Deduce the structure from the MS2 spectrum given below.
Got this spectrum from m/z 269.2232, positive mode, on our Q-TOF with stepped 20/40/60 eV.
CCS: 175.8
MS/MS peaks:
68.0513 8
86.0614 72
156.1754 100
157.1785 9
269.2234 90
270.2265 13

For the [M+H]+ case the neutral comes to 269.2232 - 1.0073 = 268.2159 Da.
The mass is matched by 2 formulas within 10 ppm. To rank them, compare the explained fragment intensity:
C15H28N2O2 +3.2 ppm, 89%
C8H25FN8O +8.9 ppm, 0%
Assigning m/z 156.1754 as C10H22N+ works for C15H28N2O2; the same peak has no subformula in C8H25FN8O.
Fragment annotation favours C15H28N2O2, with a +3.2 ppm error and RDBE of 3.
Main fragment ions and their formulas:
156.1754 C10H22N+, loss of C5H7NO2
86.0614 C4H8NO+, loss of C11H21NO
68.0513 C4H6N+, loss of C11H23NO2
For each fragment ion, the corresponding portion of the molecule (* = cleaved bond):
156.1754 *N1CCC(CCC(C)C)CC1
86.0614 *C1CC(O)CN1
68.0513 *C1CNC(*)C1
Correct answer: C1CC(CCC(C)C)CCN1C(=O)C1CC(O)CN1 with formula C15H28N2O2
